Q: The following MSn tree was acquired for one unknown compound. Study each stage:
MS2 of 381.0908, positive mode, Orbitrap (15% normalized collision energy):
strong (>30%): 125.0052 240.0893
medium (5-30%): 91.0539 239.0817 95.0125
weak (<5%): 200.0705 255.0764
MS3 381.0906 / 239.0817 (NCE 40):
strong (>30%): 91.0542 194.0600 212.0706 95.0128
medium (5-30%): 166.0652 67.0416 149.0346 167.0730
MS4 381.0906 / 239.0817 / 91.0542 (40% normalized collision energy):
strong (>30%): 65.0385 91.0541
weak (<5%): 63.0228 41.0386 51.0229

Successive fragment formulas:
C20H17N2O4S+, minus C6H6O2S gives C14H11N2O2+, minus C7H4N2O2 gives C7H7+
Adduct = [M+H]+
Formula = C20H16N2O4S
Smiles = O=S(=O)(c1ccccc1)c1nc(-c2ccco2)oc1NCc1ccccc1
